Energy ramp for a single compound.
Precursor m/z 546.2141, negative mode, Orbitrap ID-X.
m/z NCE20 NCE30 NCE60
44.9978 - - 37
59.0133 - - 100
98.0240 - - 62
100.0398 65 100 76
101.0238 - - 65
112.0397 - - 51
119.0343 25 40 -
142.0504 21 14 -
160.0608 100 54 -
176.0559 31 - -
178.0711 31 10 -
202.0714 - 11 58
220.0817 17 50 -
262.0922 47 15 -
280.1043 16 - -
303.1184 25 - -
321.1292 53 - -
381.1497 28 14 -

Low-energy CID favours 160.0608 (C6H10NO4-), whereas high-energy CID favours 59.0133 (C2H3O2-).
adduct	[M+HCOO]-
fragments	381.1497 C14H25N2O10-; 321.1292 C12H21N2O8-; 303.1184 C12H19N2O7-; 262.0922 C10H16NO7-; 220.0817 C8H14NO6-; 202.0714 C8H12NO5-; 178.0711 C6H12NO5-; 176.0559 C6H10NO5-
formula	C18H35N3O13
class	Organooxygen compounds / Carbohydrates and carbohydrate conjugates
smiles	NC1C(OC2C(CO)OC(OC3C(CO)OC(O)C(N)C3O)C(N)C2O)OC(CO)C(O)C1O
name	D-Glucosaminide
